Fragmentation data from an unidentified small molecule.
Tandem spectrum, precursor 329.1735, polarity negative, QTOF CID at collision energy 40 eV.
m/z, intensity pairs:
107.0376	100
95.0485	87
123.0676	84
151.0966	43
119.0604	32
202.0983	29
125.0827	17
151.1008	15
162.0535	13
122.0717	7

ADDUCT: [M-H]-
FORMULA: C16H22N6O2
SMILES: COc1ncccc1CCNC(=O)C1Cn2c(C)nnc2CN1C
